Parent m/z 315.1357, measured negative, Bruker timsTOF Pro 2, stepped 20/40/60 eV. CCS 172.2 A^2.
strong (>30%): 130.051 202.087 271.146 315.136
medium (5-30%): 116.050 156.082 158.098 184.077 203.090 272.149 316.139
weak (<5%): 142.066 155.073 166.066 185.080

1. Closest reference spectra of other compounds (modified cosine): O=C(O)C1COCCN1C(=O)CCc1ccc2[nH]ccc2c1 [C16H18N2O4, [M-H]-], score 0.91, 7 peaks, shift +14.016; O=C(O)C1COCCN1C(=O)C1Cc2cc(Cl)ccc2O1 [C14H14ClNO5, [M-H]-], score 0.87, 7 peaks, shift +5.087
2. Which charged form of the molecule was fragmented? [M-H]-
3. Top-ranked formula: C17H20N2O4
4. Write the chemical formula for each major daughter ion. 271.146 C16H19N2O2-; 184.077 C12H10NO-; 130.051 C5H8NO3-
5. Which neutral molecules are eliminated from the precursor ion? CO2 (carbon dioxide) to 271.146
6. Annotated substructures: carboxylic acid, amide, benzene ring, indole, morpholine
7. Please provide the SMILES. O=C(O)C1COCCN1C(=O)CCCc1c[nH]c2ccccc12
